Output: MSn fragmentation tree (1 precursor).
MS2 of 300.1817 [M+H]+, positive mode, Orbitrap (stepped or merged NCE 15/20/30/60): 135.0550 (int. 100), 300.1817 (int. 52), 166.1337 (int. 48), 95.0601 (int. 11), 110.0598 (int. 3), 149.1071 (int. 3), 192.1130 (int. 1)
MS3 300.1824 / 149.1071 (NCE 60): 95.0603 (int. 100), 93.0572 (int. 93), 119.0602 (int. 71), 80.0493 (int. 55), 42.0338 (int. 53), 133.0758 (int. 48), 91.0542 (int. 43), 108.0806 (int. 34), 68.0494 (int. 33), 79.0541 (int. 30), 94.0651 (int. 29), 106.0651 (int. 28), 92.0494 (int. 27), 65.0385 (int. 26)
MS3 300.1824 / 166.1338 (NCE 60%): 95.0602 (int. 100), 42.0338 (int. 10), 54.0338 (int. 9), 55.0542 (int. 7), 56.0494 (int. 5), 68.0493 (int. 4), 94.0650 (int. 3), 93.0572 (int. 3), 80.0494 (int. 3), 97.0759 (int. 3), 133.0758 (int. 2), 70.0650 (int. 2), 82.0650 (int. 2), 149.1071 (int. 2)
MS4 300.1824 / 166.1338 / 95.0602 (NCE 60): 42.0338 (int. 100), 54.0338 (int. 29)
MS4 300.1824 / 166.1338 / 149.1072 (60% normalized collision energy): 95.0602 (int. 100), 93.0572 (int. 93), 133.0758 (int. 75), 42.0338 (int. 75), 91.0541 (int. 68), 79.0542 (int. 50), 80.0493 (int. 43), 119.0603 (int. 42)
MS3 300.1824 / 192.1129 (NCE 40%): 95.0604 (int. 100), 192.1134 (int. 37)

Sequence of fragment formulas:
C16H22N5O+, minus C7H9N3O gives C9H13N2+
C16H22N5O+, minus C7H6N2O gives C9H16N3+, minus C4H9N gives C5H7N2+
C16H22N5O+, minus C7H6N2O gives C9H16N3+, minus H3N gives C9H13N2+
C16H22N5O+, minus C6H8N2 gives C10H14N3O+
- Based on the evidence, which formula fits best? C16H21N5O
- Compound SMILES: Cc1cc(NC(=O)N2CCC(Cc3cnn(C)c3)C2)ccn1
